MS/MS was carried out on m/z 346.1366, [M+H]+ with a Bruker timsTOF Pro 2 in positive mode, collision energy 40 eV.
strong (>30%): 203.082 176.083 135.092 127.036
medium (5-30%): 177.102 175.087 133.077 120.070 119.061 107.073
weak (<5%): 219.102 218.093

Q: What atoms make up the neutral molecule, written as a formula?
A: C18H17F2N3O2
Q: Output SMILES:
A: O=C(NCc1cc(F)ccc1F)c1ccc2c(c1)NC(=O)CCN2C
Q: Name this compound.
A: N-[(2,5-difluorophenyl)methyl]-1-methyl-4-oxo-2,3,4,5-tetrahydro-1H-1,5-benzodiazepine-7-carboxamide
